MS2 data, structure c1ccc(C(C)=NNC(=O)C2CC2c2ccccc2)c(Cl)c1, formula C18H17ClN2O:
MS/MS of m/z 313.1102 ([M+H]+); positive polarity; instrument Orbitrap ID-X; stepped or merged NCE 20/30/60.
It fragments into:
Big peaks (over 30%):
152.026 [C8H7ClN+]; 313.110 [C18H18ClN2O+]
Mid-size peaks (5 to 30%):
115.054 [C9H7+]; 117.070 [C9H9+]; 129.010; 132.081 [C9H10N+]; 139.006; 169.053 [C8H10ClN2+]
